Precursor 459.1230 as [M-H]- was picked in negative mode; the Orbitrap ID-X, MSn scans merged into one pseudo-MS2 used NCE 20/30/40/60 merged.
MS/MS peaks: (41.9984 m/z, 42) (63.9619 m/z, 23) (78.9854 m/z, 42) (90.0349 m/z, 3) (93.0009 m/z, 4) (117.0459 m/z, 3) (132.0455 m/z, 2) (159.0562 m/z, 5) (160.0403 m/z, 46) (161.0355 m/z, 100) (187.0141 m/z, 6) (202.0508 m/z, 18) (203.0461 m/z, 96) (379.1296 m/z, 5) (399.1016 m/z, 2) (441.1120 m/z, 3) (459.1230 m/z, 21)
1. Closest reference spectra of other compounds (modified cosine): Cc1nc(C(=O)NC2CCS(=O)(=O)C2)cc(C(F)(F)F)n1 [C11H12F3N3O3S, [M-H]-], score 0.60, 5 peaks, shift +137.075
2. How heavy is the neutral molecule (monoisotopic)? 460.1304
3. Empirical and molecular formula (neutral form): C22H24N2O7S
4. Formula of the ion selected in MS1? C22H23N2O7S-
5. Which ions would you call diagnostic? 41.9984 = cyanate
6. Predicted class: Isoindoles and derivatives / Isoindolines
7. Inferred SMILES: CCOc1cc(C(CS(C)(=O)=O)N2C(=O)c3cccc(NC(C)=O)c3C2=O)ccc1OC
8. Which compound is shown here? Apremilast
